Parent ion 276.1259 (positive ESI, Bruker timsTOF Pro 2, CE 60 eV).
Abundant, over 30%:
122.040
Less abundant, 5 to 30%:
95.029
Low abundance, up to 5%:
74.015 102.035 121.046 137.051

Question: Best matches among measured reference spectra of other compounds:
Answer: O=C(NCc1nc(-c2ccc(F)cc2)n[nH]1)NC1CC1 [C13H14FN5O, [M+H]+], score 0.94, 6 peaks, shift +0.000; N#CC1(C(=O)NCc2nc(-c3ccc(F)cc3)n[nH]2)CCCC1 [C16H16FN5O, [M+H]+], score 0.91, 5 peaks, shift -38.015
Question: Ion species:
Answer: [M+H]+
Question: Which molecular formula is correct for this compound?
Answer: C13H14FN5O
Question: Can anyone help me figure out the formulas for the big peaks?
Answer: 95.029 C6H4F+
Question: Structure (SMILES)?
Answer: C=CCNC(=O)NCc1nc(-c2ccc(F)cc2)n[nH]1
